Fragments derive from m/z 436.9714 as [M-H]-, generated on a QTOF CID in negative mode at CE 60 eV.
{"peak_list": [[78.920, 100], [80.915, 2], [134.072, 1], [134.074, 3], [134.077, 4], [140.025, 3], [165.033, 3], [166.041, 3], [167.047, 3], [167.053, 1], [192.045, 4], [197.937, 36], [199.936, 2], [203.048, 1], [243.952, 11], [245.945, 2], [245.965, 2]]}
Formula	C16H12BrFN4O3S
Smiles	Cc1ccc(-c2n[nH]c(NS(=O)(=O)c3cc(Br)c(C#N)cc3F)c2C)o1
